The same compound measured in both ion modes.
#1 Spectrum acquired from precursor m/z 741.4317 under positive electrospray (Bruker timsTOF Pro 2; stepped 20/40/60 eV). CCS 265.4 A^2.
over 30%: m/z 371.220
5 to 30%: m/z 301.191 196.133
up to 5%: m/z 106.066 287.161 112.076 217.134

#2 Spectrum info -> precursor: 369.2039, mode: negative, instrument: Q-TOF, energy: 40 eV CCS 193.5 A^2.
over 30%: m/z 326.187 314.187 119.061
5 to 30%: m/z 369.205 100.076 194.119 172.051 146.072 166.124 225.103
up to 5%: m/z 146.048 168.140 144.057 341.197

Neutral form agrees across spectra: 370.2122 from 741.4317 as [2M+H]+; 370.2112 from 369.2039 as [M-H]-.
Formula	C19H26N6O2
Fragments	from the [M-H]- precursor, 225.103 C14H13N2O-, 194.119 C11H16NO2-, 168.140 C10H18NO-, 166.124 C10H16NO-, 100.076 C5H10NO-
Smiles	CC(C)(C)C(=O)N1CCC(C(=O)Nc2ccc(Cc3nnn[nH]3)cc2)CC1
